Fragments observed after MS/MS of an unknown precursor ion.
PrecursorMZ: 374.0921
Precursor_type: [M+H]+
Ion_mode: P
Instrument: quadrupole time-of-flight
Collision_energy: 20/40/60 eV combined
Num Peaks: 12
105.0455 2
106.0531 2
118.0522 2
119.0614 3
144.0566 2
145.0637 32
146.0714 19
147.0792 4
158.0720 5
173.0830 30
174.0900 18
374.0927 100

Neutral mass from [M+H]+: 374.0921 - 1.0073 = 373.0848 Da.
Mass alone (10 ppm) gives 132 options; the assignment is C16H15N5O4S, error +0.9 ppm, RDBE 12.
Peak-by-peak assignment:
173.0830 C9H9N4+, loss of C7H7NO4S
158.0720 C9H8N3+, loss of C7H8N2O4S
146.0714 C8H8N3+, loss of C8H8N2O4S
Substructure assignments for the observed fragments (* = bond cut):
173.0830 *NCc1ccc(-n2cccn2)nc1
158.0720 *Cc1ccc(-n2cccn2)nc1
146.0714 *c1ccc(-n2cccn2)nc1
Hit: 1-(4-nitrophenyl)-N-{[6-(1H-pyrazol-1-yl)pyridin-3-yl]methyl}methanesulfonamide, C16H15N5O4S, c1cc([N+](=O)[O-])ccc1CS(=O)(=O)NCc1ccc(-n2cccn2)nc1
